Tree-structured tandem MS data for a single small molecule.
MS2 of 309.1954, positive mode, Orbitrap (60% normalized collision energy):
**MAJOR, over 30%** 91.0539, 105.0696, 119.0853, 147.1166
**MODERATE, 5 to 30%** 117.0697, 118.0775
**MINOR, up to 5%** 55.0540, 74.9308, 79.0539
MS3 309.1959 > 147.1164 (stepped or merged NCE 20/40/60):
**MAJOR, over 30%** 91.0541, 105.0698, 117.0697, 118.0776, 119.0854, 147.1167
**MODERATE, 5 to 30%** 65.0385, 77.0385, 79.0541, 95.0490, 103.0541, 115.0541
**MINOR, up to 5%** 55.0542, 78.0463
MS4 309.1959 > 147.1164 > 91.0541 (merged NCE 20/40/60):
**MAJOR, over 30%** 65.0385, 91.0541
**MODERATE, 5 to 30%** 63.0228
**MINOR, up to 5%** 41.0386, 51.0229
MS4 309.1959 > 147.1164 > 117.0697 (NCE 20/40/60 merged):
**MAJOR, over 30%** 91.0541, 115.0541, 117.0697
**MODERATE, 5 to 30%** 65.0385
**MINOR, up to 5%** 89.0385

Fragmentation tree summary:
C20H25N2O+ -(C9H10N2O)-> C11H15+ -(C4H8)-> C7H7+
C20H25N2O+ -(C9H10N2O)-> C11H15+ -(C2H6)-> C9H9+
Q: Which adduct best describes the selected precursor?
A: [M+H]+
Q: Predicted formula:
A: C20H24N2O
Q: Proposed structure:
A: CCC(C)c1ccc(Cn2c(C(C)O)nc3ccccc32)cc1
